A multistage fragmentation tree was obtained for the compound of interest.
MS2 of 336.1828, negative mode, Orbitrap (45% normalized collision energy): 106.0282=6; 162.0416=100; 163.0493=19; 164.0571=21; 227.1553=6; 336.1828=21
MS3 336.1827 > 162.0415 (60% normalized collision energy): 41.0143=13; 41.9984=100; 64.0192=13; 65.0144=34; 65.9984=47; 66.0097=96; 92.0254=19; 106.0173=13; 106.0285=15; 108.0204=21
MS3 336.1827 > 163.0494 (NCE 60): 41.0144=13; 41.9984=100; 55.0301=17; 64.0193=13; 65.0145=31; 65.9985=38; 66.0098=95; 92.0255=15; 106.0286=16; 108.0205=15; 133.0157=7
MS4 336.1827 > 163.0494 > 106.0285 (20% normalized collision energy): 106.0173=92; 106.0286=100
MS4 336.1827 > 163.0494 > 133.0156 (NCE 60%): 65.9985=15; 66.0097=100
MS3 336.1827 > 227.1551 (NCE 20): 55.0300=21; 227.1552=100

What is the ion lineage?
C19H22N5O- -(C13H18)-> C6H4N5O-
C19H22N5O- -(C13H17)-> C6H5N5O- -(C2H3NO)-> C4H2N4-
C19H22N5O- -(C13H17)-> C6H5N5O- -(CH4N)-> C5HN4O-
- What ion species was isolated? [M-H]-
- Chemical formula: C19H23N5O
- Proposed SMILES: c1cc(C2(CNc3nc4[nH]ncc4c(=O)[nH]3)CCCC2)c(C)cc1C
